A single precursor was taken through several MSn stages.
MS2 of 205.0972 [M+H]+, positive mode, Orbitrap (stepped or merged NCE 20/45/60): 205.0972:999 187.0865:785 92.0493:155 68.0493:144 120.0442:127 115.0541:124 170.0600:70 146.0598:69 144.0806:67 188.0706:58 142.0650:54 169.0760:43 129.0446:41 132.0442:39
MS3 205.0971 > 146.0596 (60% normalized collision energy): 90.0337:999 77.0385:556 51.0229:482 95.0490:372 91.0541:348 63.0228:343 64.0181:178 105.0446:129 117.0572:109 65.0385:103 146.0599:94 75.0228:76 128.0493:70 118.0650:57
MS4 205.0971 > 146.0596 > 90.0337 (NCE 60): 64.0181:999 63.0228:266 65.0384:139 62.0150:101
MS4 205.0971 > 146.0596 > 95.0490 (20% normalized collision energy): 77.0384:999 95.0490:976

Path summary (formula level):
C11H13N2O2+ -(C2H5NO)-> C9H8NO+ -(C3H4O)-> C6H4N+
C11H13N2O2+ -(C2H5NO)-> C9H8NO+ -(C3HN)-> C6H7O+
- Empirical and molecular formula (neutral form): C11H12N2O2
- Likely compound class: Organoheterocyclic compounds / Diazanaphthalenes
- How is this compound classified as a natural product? Alkaloids; Anthranilic acid alkaloids
- 2D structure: c1(CCCO)nc(O)c2ccccc2n1
- Exam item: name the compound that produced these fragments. Pegamine
